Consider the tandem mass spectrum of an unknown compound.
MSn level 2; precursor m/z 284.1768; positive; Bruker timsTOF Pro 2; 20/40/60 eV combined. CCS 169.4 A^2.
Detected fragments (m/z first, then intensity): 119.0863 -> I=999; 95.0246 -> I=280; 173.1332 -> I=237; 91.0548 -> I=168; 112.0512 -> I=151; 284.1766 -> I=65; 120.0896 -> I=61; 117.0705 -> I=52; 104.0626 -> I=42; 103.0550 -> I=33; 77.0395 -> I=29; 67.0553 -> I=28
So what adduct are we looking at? [M+H]+. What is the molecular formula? C17H21N3O. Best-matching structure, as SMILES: Cc1ccc(C2(CNC(=O)c3cc[nH]n3)CCC2)cc1C.
